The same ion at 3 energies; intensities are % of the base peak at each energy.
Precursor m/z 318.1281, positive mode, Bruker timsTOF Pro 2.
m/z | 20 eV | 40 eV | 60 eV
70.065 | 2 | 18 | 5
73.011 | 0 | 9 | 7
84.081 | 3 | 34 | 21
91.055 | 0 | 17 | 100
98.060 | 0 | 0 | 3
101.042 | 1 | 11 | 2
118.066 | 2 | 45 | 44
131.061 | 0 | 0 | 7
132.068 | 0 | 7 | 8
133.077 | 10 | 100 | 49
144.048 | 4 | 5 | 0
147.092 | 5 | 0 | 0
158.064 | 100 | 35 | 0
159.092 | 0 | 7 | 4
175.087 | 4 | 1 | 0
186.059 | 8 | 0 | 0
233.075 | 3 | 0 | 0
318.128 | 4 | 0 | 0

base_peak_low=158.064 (C7H12NOS+); base_peak_high=91.055 (C7H7+)
1. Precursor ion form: [M+H]+
2. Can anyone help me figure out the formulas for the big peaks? 158.064 C7H12NOS+, 133.077 C8H9N2+, 91.055 C7H7+, 84.081 C5H10N+, 70.065 C4H8N+
3. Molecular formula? C16H19N3O2S
4. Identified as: 2-({[3-(4-methylphenyl)-1,2,4-oxadiazol-5-yl]methyl}sulfanyl)-N-(prop-2-en-1-yl)propanamide
5. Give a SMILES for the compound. C=CCNC(=O)C(C)SCc1nc(-c2ccc(C)cc2)no1
